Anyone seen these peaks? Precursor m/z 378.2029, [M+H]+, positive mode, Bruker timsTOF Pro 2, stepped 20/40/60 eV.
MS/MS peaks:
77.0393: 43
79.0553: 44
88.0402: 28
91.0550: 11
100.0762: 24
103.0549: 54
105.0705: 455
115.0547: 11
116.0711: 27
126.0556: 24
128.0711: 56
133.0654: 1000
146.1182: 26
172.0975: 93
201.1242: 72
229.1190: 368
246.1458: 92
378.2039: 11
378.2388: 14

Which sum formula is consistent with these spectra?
C19H27N3O5
Functional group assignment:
amide, urea, benzene ring, morpholine
Enter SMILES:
CCOCC1CN(C(=O)NCC(=O)NC2CCOc3ccccc32)CCO1
